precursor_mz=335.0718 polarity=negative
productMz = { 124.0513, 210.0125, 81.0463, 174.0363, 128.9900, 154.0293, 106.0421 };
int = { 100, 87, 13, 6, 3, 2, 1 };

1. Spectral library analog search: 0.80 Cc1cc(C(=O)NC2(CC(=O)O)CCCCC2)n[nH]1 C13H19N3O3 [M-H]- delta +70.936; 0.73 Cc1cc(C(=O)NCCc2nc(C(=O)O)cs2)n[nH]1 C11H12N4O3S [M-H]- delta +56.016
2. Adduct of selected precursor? [M-H]-
3. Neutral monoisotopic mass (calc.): 336.0789
4. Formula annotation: C15H14ClFN4O2
5. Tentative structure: O=C(Cc1ccn[nH]1)NC1CC(=O)N(c2ccc(Cl)c(F)c2)C1
6. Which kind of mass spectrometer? Bruker timsTOF Pro 2
7. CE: 20/40/60 eV combined
8. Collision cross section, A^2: 187.4
